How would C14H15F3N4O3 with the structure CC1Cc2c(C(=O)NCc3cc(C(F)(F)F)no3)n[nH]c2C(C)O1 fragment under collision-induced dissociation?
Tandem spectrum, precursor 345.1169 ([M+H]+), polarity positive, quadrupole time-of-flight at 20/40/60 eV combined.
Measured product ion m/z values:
67.018:7
77.039:4
80.050:2
91.054:13
105.070:9
135.056:49
146.073:3
161.097:16
171.092:10
179.082:100
188.119:11
345.117:4
